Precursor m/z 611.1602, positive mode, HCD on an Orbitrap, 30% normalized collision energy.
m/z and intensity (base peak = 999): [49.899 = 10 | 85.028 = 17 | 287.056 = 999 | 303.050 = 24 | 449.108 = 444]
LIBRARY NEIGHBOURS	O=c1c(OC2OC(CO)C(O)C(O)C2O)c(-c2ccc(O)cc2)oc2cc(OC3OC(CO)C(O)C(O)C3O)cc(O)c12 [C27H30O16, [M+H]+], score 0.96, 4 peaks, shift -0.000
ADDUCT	[M+H]+
FORMULA	C27H30O16
PRECURSOR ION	C27H31O16+
FRAGMENTS	449.108 C21H21O11+; 287.056 C15H11O6+
CLASS	Phenylpropanoids and polyketides > Flavonoids > Flavonoid glycosides
GROUPS	phenol, alcohol, glycoside, benzene ring
SMILES	O=c1cc(-c2ccc(OC3OC(CO)C(O)C(O)C3O)c(OC3OC(CO)C(O)C(O)C3O)c2)oc2cc(O)cc(O)c12
NAME	Luteolin 3',4'-di-O-beta-D-glucopyranoside
